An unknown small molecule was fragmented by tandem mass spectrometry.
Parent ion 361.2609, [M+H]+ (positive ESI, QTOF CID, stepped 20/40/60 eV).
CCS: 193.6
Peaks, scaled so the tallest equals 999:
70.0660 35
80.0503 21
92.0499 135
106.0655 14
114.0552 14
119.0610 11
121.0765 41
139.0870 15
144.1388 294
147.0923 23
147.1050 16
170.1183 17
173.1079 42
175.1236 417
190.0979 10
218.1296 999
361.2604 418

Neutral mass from [M+H]+: 361.2609 - 1.0073 = 360.2536 Da.
16 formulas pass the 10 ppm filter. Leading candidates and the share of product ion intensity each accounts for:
C20H32N4O2 +3.0 ppm, 97%
C10H30F2N10O2 +4.2 ppm, 64%
C15H33ClN8 +5.4 ppm, 47%
The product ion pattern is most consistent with C20H32N4O2 (mass error +3.0 ppm, RDBE 7).
Reading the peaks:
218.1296 C12H16N3O+, loss of C8H17NO
175.1236 C11H15N2+, loss of C9H18N2O2
173.1079 C11H13N2+, loss of C9H20N2O2
144.1388 C8H18NO+, loss of C12H15N3O
121.0765 C7H9N2+, loss of C13H24N2O2
92.0499 C6H6N+, loss of C14H27N3O2
70.0660 C4H8N+, loss of C16H25N3O2; pyrrolinium (proline/pyrrolidine immonium)
The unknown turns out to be 3-(2-methylpropoxy)-N-{1-[(pyridin-4-yl)methyl]piperidin-4-yl}pyrrolidine-1-carboxamide; its formula is C20H32N4O2 and its SMILES is C(=O)(NC1CCN(Cc2ccncc2)CC1)N1CCC(OCC(C)C)C1.
Similar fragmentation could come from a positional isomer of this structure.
